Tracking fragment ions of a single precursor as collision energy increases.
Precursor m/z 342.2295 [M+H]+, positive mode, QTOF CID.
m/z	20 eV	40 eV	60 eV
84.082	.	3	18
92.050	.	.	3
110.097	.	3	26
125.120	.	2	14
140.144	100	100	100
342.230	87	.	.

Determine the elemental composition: C19H27N5O. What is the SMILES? CC(C)C(C(=O)Nc1cnn(Cc2ccccn2)c1)N1CCCCC1. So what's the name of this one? 3-methyl-2-(piperidin-1-yl)-N-{1-[(pyridin-2-yl)methyl]-1H-pyrazol-4-yl}butanamide.
